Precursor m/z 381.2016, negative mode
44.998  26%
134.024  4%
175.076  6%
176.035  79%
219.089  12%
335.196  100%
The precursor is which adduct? [M+HCOO]-. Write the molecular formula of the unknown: C18H28N2O4. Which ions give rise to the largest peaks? 335.196 C18H27N2O4-; 176.035 C9H6NO3-; 175.076 C11H11O2-. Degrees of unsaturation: 6. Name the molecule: acebutolol. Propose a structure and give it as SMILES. c1cc(OCC(O)CNC(C)C)c(C(C)=O)cc1NC(=O)CCC. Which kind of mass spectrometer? Orbitrap ID-X. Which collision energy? stepped or merged NCE 15/20/60.
